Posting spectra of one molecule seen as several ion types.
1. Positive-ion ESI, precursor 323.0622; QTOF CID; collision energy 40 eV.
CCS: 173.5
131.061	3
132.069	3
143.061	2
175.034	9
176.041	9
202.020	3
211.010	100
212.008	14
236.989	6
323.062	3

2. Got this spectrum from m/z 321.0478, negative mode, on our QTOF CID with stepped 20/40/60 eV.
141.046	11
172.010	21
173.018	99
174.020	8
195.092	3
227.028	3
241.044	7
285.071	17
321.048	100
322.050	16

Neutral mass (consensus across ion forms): 322.0549 from 323.0622 as [M+H]+; 322.0551 from 321.0478 as [M-H]-
Q: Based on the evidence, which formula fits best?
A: C15H15ClN2O2S
Q: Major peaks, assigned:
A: from the [M-H]- precursor, 285.071 C15H13N2O2S-; 241.044 C13H9N2OS-; 173.018 C9H5N2S-; 172.010 C9H4N2S-; 141.046 C9H5N2-
Q: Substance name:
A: N-[2-(5-chlorothiophen-2-yl)pyridin-3-yl]oxane-4-carboxamide
Q: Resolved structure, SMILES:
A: O=C(Nc1cccnc1-c1ccc(Cl)s1)C1CCOCC1
